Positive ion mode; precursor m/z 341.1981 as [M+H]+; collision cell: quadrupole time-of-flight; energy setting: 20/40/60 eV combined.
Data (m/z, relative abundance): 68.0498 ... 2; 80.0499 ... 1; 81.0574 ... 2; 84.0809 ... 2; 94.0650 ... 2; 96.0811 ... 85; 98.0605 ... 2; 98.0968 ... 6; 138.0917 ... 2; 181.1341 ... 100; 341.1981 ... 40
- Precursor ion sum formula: C19H25N4O2+
- Which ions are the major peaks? 181.1341 C10H17N2O+, 98.0968 C6H12N+, 96.0811 C6H10N+
- Anyone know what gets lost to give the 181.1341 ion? C9H8N2O
- Which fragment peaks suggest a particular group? 84.0809 = tetrahydropyridinium (piperidine type)
- Which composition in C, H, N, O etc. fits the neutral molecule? C19H24N4O2
- Compute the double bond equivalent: 10
- Give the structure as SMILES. C1CCN(C2CCCN(CCc3nc(-c4ccccc4)no3)C2)C1=O
- Which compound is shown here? 1-{1-[2-(3-phenyl-1,2,4-oxadiazol-5-yl)ethyl]piperidin-3-yl}pyrrolidin-2-one
